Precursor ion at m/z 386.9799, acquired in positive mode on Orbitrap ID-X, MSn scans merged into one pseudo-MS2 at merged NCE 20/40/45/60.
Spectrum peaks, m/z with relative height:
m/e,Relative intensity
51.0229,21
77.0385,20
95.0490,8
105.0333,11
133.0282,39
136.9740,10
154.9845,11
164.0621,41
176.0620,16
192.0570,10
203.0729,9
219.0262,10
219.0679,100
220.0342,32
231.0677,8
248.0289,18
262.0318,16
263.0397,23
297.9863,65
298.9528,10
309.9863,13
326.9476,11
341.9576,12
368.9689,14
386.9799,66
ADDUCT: [M+H]+
FORMULA: C17H11BrN2O2S
FRAGMENTS: 263.0397 C16H9NOS+, 133.0282 C8H5O2+, 77.0385 C6H5+
DIAGNOSTIC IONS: 105.0333 = benzoyl, 77.0385 = phenyl
SMILES: O=C1OC(Nc2nc(-c3cccc(Br)c3)cs2)c2ccccc21
